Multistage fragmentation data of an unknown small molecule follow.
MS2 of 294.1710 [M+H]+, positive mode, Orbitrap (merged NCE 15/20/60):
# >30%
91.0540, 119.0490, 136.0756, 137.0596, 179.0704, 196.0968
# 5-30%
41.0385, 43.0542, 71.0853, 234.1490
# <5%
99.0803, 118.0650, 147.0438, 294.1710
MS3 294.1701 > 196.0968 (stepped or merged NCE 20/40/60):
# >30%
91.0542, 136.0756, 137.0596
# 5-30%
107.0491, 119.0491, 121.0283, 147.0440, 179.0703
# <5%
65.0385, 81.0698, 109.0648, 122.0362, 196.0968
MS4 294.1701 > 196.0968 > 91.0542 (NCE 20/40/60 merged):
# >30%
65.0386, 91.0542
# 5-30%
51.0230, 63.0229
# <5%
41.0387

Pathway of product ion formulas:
C16H24NO4+ -(C6H10O)-> C10H14NO3+ -(C3H7NO3)-> C7H7+
Question: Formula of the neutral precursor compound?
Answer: C16H23NO4
Question: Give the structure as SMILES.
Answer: CCCCCC(=O)NC(Cc1ccc(O)cc1)C(=O)OC
Question: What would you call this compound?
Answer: Defensamide
